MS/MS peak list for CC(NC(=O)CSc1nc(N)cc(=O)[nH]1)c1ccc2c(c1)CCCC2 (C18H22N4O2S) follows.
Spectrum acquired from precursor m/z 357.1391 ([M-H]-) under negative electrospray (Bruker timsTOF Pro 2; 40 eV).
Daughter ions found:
BEGIN PEAKS
283.1570|1.000
199.1242|0.646
156.0238|0.424 C5H6N3OS-
125.0474|0.306
142.0083|0.302 C4H4N3OS-
110.0364|0.174 C4H4N3O-
65.9992|0.149
126.0309|0.107
108.0209|0.104 C4H2N3O-
83.0259|0.050
END PEAKS
Collision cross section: 187.4
